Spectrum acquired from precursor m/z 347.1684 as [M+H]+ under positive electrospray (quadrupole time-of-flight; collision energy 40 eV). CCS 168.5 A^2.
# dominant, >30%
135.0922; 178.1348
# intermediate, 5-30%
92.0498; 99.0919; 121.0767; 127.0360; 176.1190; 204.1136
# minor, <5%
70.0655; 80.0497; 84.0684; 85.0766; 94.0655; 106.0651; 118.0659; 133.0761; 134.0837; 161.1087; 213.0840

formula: C18H20F2N4O
groups: tertiary amine; urea; benzene ring; pyridine; piperazine; aryl fluoride
smiles: O=C(NCc1cc(F)ccc1F)N1CCN(Cc2ccccn2)CC1
name: N-[(2,5-difluorophenyl)methyl]-4-[(pyridin-2-yl)methyl]piperazine-1-carboxamide
